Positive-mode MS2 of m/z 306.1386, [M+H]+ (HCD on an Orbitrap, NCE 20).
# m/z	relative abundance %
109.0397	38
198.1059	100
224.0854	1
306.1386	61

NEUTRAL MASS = 305.1310
FORMULA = C14H19N5OS
GROUPS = amide; piperazine; pyrazole; thiazole
SMILES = Cc1nc(N2CCN(C(=O)c3cn[nH]c3C)CC2)sc1C
